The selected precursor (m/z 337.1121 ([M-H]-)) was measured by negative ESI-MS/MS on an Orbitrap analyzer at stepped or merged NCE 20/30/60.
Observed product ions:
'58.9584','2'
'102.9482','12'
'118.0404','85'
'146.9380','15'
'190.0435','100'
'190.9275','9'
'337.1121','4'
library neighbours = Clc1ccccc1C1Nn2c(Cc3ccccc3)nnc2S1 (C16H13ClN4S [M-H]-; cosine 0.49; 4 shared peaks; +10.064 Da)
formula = C18H18N4OS
precursor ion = C18H17N4OS-
fragments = 190.0435 C9H8N3S-
smiles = CCc1ccccc1NC(=O)Cc1csc(Nc2ccccn2)n1
